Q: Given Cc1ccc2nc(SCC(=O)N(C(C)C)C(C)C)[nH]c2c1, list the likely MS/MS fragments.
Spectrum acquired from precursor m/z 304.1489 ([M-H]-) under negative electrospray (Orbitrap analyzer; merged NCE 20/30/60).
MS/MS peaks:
major [30-100%]	162.0250 [C8H6N2S-]	175.0327 [C9H7N2S-]	203.0274 [C10H7N2OS-]	304.1479 [C16H22N3OS-]
moderate [5-30%]	131.0608 [C8H7N2-]
